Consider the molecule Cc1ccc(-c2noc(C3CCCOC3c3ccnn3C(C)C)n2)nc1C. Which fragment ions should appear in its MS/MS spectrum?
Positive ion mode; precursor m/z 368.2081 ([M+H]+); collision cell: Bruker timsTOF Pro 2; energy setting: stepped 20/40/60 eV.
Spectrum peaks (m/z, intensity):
81.046|5.5 = C4H5N2+, 106.066|11.6 = C7H8N+, 107.062|4.6 = C6H7N2+, 133.077|15.8 = C8H9N2+, 148.088|27.8 = C8H10N3+, 151.051|2.8 = C7H7N2O2+, 161.072|5.6, 179.082|5.4, 202.098|3.1 = C11H12N3O+, 258.124|5.0 = C14H16N3O2+, 326.162|39.4 = C17H20N5O2+, 368.209|100.0 = C20H26N5O2+
